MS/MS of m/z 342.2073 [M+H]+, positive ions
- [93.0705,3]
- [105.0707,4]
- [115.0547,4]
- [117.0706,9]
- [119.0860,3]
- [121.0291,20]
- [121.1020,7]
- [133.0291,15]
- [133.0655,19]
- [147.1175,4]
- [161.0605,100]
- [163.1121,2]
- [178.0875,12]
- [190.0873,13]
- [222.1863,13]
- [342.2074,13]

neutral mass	341.1991
formula	C21H27NO3
rdbe	9
smiles	O=C(c1ccccc1OC1CC1)N1CC2(CCC2)C1C1CCOCC1
instrument	Bruker timsTOF Pro 2
collision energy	20 eV
ccs	186.4
